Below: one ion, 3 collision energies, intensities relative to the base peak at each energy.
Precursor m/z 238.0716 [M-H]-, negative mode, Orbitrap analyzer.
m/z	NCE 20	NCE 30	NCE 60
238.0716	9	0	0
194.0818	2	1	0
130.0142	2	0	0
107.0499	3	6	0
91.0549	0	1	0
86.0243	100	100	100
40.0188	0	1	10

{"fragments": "86.0243 C3H4NO2-", "formula": "C11H13NO5", "smiles": "NC(C(=O)O)C(OCc1ccccc1)C(=O)O", "name": "Dl-tboa"}
